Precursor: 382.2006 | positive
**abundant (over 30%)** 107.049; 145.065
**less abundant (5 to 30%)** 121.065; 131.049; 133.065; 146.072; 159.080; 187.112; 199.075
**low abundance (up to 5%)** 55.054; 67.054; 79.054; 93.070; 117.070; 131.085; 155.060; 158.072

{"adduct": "[M+NH4]+", "formula": "C23H24O4", "fragments": "187.112 C13H15O+; 145.065 C10H9O+; 107.049 C7H7O+", "smiles": "CC(=O)Oc1ccc(C(=C2CCCCC2)c2ccc(OC(C)=O)cc2)cc1", "name": "cyclofenil", "instrument": "Orbitrap ID-X", "collision_energy": "NCE 60"}
